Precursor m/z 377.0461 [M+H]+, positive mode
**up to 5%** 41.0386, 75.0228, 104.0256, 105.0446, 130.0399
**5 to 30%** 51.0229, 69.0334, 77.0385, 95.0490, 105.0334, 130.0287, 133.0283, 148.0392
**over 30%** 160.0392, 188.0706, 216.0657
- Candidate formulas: C21H9FO6 (+1.3 ppm), C18H10F2O7 (-1.7 ppm), C18H14Cl2N2O3 (+1.8 ppm), C16H10ClF5N2O (-3.6 ppm); 101 CHNOPSFCl formulas within 5 ppm
- Give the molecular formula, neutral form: C18H14Cl2N2O3
- Assign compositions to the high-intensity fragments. 216.0657 C12H10NO3+, 188.0706 C11H10NO2+, 160.0392 C9H6NO2+, 133.0283 C8H5O2+, 130.0287 C8H4NO+
- Diagnostic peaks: 105.0334 = benzoyl; 77.0385 = phenyl
- SMILES: O=C(CCCN1C(=O)c2ccccc2C1=O)Nc1cccc(Cl)c1Cl
- Instrument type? Orbitrap ID-X, MSn scans merged into one pseudo-MS2
- Energy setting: NCE 15/20/40/60 merged
